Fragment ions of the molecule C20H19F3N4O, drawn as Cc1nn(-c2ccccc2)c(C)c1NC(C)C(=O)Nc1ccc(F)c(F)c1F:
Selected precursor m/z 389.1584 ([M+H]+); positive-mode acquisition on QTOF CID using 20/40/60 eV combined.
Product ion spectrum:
# over 30%
187.111 / 214.134 / 389.160
# 5 to 30%
77.039 / 102.047 / 104.050 / 118.066 / 121.077 / 129.060 / 145.077 / 146.084 / 170.085 / 171.092 / 172.096 / 186.103 / 197.108
